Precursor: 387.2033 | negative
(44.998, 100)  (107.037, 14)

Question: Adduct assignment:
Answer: [M+HCOO]-
Question: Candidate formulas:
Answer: C19H26N4O2 (-1.4 ppm), C16H32F2O3S (+3.1 ppm), C13H32Cl2N6 (-4.2 ppm); 18 CHNOPSFCl formulas within 5 ppm
Question: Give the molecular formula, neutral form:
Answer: C19H26N4O2
Question: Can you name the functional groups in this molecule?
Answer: urea, benzene ring, pyrazole
Question: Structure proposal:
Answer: CCCCOc1ccc(NC(=O)NCc2cnn3c2CCCC3)cc1
Question: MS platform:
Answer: Orbitrap ID-X
Question: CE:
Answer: NCE 60
